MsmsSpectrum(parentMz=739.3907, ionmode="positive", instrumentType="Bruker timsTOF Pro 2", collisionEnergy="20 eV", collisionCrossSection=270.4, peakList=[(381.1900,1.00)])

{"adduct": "[2M+Na]+", "neutral_mass": "358.2005", "formula": "C19H26N4O3", "precursor_ion": "C38H52N8NaO6+", "rdbe": "9"}
